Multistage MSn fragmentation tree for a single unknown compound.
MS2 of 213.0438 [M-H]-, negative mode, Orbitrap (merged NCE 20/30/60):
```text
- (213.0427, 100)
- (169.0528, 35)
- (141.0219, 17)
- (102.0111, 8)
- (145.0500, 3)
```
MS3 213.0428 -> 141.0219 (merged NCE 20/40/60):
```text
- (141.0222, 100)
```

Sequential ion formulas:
C9H10ClN2O2- -(C3H4O2)-> C6H6ClN2-
{"formula": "C9H11ClN2O2", "smiles": "CC(C(=O)O)n1cc(Cl)c(C2CC2)n1"}
